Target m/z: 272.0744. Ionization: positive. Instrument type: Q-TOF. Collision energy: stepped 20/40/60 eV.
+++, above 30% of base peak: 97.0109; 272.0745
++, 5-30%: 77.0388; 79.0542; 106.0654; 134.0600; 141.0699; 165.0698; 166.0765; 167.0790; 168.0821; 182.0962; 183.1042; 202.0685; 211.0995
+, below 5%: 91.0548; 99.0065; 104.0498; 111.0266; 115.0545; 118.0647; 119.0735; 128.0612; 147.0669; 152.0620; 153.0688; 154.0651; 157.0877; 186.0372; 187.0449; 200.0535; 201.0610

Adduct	[M+H-CH3OH]+
Formula	C16H17NO3S
Smiles	COC(=O)c1ccc(C)c(NC(=O)CCc2cccs2)c1
